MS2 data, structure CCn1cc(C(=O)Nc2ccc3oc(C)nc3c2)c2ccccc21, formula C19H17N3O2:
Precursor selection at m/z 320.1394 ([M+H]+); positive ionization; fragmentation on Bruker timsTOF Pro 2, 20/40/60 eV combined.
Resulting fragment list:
172.0763=100% [C11H10NO+] 320.1397=35% [C19H18N3O2+] 144.0453=22% [C9H6NO+]
116.0505=12% [C8H6N+] 146.0971=8% [C10H12N+] 129.0582=3% [C9H7N+]
118.0662=3% [C8H8N+] 89.0395=3% 157.0530=3% [C10H7NO+]
144.0816=2% [C10H10N+]
